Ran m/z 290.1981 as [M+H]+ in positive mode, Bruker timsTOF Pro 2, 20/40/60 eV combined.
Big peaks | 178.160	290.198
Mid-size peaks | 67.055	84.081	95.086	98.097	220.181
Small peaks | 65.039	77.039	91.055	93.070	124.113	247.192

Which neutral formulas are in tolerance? C15H23N5O (+1.9 ppm), C15H31NS2 (+3.6 ppm), C14H28ClN3O (-4.4 ppm), C10H23F4N5 (+6.4 ppm), C14H27NO5 (+6.6 ppm); 8 CHNOPSFCl formulas within 10 ppm. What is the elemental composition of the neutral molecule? C15H23N5O. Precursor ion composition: C15H24N5O+. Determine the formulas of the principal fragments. 178.160 C12H20N+, 98.097 C6H12N+, 95.086 C7H11+, 93.070 C7H9+, 84.081 C5H10N+, 67.055 C5H7+. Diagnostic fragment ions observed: 84.081 = tetrahydropyridinium (piperidine type). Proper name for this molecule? 1-{1-[(cyclohex-3-en-1-yl)methyl]piperidin-3-yl}-1H-1,2,4-triazole-3-carboxamide. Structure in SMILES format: NC(=O)c1ncn(C2CCCN(CC3CC=CCC3)C2)n1.
